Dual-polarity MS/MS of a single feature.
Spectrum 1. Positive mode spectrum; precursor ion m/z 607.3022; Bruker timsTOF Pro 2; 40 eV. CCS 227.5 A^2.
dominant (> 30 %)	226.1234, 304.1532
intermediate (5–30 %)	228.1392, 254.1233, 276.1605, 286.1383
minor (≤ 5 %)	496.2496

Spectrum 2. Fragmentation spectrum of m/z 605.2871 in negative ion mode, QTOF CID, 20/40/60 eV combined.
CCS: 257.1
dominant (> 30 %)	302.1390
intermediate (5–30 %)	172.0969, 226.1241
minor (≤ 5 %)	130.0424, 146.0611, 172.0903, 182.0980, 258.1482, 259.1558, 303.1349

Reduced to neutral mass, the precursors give 303.1475 from 607.3022 as [2M+H]+; 303.1472 from 605.2871 as [2M-H]-.
{"formula": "C17H21NO4", "fragments": "from the [2M-H]- precursor, 302.1390 C17H20NO4-; 258.1482 C16H20NO2-; 226.1241 C15H16NO-; 172.0969 C8H14NO3-", "smiles": "c1cccc2c1CC2C(=O)N1CCCC(COC)(C(=O)O)C1"}
